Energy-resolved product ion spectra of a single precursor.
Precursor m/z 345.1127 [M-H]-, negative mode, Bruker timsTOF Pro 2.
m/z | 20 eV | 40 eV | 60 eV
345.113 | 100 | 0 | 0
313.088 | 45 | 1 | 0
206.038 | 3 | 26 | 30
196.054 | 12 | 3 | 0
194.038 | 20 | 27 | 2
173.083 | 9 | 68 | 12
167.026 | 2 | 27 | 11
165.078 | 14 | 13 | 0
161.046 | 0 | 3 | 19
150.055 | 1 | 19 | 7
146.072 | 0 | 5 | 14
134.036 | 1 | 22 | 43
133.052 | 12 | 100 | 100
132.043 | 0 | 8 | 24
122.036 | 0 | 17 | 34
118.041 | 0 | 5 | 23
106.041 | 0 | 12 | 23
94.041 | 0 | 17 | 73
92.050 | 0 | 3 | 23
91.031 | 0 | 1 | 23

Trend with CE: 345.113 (C17H18ClN4O2-) dominant early, 133.052 (C6H5N4-) dominant late.
Determine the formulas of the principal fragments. 313.088 C16H14ClN4O-, 206.038 C11H9ClNO-, 196.054 C10H11ClNO-, 194.038 C10H9ClNO-, 173.083 C9H9N4-, 165.078 C7H9N4O-, 161.046 C7H5N4O-, 146.072 C8H8N3-. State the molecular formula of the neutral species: C17H19ClN4O2. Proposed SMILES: COC1CC(c2ncn[nH]2)N(CC2=Cc3cc(Cl)ccc3OC2)C1.
